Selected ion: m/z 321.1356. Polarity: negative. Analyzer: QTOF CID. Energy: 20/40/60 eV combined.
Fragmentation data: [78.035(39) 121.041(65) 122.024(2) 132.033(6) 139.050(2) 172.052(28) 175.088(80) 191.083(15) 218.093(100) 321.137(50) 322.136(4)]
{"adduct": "[M-H]-", "formula": "C18H18N4O2", "smiles": "CC(C)C(NC(=O)c1ccncc1)c1nc(-c2ccccc2)no1"}
